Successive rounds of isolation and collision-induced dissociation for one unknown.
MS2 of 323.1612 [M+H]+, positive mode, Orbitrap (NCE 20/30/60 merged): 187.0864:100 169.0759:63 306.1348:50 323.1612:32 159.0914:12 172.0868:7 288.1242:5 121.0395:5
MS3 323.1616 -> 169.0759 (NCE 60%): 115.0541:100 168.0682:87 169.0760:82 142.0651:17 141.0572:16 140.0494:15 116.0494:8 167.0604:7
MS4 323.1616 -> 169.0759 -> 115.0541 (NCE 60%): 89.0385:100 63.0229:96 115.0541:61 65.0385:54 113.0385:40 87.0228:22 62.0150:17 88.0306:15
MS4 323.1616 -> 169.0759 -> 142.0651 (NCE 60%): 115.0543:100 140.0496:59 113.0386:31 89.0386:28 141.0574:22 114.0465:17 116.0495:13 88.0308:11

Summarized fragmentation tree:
C17H19N6O+ -(C6H10N4O)-> C11H9N2+ -(C2H2N2)-> C9H7+
C17H19N6O+ -(C6H10N4O)-> C11H9N2+ -(CHN)-> C10H8N+
Based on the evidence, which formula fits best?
C17H18N6O
Candidate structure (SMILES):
NC(=O)c1cnccc1N1CCC(c2nnc3ccccn23)CC1
